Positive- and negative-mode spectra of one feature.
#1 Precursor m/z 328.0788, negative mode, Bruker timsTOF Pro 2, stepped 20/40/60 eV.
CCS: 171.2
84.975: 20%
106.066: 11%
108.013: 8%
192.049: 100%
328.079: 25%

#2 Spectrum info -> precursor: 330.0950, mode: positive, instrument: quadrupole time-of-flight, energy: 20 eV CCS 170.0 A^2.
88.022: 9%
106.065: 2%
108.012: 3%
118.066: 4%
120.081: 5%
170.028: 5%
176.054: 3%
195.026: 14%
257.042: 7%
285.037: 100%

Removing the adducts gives 329.0861 from 328.0788 as [M-H]-, 329.0877 from 330.0950 as [M+H]+.
Deduce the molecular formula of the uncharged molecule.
C13H19N3O3S2
Peak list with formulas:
from the [M+H]+ precursor, 285.037 C11H13N2O3S2+; 257.042 C10H13N2O2S2+; 120.081 C8H10N+; 118.066 C8H8N+; 88.022 C3H6NS+
Predicted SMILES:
Cc1ccccc1NC(=O)C1CSCN1S(=O)(=O)N(C)C
